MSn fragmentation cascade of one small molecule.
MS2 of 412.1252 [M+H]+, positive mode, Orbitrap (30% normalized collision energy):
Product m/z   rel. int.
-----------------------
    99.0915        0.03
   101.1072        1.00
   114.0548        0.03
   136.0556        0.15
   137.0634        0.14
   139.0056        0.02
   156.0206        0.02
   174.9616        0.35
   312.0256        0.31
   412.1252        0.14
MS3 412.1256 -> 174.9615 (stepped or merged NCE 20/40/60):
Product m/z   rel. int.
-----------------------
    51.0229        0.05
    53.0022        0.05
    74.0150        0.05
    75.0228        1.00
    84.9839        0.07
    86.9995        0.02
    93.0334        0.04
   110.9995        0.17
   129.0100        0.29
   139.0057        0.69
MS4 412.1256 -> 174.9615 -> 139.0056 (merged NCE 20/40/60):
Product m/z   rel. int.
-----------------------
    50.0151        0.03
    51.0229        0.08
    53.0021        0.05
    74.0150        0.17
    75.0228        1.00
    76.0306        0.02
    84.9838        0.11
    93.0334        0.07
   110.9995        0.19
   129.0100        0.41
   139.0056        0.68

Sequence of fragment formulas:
C19H24ClFN3O2S+ -(C13H20FN3)-> C6H4ClO2S+
Candidate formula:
C19H23ClFN3O2S
Structure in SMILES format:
CN1CCN(C(CNS(=O)(=O)c2ccc(Cl)cc2)c2ccc(F)cc2)CC1
